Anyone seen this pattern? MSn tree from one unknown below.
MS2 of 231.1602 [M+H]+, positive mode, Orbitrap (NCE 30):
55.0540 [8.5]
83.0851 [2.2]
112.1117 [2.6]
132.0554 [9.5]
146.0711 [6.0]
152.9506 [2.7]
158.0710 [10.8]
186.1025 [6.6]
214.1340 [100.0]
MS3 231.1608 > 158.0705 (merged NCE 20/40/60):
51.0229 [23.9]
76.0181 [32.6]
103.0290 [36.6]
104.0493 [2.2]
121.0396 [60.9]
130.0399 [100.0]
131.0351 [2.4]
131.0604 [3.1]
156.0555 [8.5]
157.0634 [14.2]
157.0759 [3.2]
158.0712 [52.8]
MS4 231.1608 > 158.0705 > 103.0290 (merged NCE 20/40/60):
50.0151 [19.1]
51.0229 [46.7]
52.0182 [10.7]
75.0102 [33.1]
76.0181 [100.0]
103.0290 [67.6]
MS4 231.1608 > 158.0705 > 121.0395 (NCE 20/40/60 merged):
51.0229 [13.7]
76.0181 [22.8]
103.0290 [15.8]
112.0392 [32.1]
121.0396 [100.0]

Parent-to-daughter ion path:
C13H19N4+ -(C4H11N)-> C9H8N3+ -(C3H5N)-> C6H3N2+
formula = C13H18N4
smiles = N#Cc1ccc(N2CCC(CCN)CC2)cn1
name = 5-[4-(2-aminoethyl)piperidin-1-yl]pyridine-2-carbonitrile
